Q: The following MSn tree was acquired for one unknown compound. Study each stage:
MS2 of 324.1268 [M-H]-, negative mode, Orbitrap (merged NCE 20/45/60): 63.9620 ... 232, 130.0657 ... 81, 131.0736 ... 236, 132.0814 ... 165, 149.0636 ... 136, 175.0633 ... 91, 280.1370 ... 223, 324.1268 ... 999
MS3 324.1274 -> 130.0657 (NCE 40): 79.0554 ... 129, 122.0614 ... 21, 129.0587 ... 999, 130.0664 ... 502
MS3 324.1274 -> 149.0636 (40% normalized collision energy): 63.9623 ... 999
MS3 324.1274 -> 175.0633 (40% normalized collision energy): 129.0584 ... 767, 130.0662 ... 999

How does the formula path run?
C16H22NO4S- -(C7H14O4S)-> C9H8N-
C16H22NO4S- -(C10H9NO2)-> C6H13O2S-
C16H22NO4S- -(C6H13O2S)-> C10H9NO2-
Question: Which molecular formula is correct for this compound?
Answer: C16H23NO4S
Question: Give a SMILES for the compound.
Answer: CC(C)(C)CCS(=O)(=O)Nc1ccc(C2CC2C(=O)O)cc1
